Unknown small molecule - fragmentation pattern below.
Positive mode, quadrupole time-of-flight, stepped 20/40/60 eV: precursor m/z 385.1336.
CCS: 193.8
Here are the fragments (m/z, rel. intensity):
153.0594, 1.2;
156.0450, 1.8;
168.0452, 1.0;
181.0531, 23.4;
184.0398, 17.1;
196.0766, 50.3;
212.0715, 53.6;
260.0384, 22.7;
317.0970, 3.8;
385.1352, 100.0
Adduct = [M+H]+
Neutral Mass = 384.1256
Precursor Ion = C19H21N4O3S+
Fragments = 317.0970 C16H17N2O3S+; 260.0384 C13H10NO3S+; 196.0766 C13H10NO+
Formula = C19H20N4O3S
Rdbe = 12
Groups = lactam; sulfonamide; benzene ring; imidazole
Smiles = CCN1C(=O)c2cccc3c(S(=O)(=O)NCCCn4ccnc4)ccc1c23
